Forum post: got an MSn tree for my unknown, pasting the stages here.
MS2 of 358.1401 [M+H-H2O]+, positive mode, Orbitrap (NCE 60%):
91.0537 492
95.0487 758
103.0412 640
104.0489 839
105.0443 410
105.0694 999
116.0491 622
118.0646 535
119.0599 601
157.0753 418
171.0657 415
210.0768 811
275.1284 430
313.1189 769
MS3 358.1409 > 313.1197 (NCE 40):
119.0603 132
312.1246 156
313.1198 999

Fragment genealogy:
C19H16N7O+ -(CH3NO)-> C18H13N6+
Formula	C19H17N7O2
Smiles	Cc1ccc(Nc2nc3nonc3nc2NNC(=O)c2ccccc2)cc1C
